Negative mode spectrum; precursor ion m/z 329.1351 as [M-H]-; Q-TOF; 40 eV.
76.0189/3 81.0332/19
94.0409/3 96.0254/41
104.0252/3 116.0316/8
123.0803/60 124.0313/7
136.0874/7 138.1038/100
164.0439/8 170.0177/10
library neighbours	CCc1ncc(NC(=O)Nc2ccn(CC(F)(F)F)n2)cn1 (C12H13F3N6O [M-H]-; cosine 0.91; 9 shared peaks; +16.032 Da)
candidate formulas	C12H24F2N2O4S (-0.3 ppm), C9H23ClN6O5 (+1.6 ppm), C13H17F3N6O (+2.4 ppm), C13H25F2O5P (+4.9 ppm), C8H24ClN8O2P (-7.5 ppm); 57 CHNOPSFCl formulas within 10 ppm
formula	C13H17F3N6O
fragments	170.0177 C6H2F2N3O-, 164.0439 C5H5F3N3-, 138.1038 C7H12N3-, 124.0313 C5H3FN3-, 116.0316 C5H4F2N-
groups	urea; pyrazole; trifluoromethyl
smiles	CCCc1cc(NC(=O)Nc2ccn(CC(F)(F)F)n2)n(C)n1
